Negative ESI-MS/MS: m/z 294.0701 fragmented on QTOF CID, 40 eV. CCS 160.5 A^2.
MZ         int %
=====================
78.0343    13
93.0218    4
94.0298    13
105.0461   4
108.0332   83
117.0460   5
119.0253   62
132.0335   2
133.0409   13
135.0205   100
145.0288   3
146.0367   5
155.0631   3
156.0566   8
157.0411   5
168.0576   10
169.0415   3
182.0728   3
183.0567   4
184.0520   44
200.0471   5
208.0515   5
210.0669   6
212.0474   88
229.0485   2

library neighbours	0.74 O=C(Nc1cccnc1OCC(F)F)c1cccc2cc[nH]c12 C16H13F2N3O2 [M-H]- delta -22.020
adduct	[M-H]-
formula	C13H11F2N3O3
precursor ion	C13H10F2N3O3-
smiles	O=C(Nc1cccnc1OCC(F)F)c1ncccc1O
